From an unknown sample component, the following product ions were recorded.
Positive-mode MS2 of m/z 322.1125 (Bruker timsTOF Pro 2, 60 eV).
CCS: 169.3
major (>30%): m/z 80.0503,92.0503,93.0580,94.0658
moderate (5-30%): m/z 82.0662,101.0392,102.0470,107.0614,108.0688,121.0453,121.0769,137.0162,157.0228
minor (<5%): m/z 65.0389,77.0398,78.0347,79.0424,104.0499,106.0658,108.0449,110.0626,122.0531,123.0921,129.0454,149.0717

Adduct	[M+H]+
Precursor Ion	C16H18ClFN3O+
Formula	C16H17ClFN3O
Rdbe	9
Smiles	CN(Cc1cccnc1)C(=O)NCCc1c(F)cccc1Cl
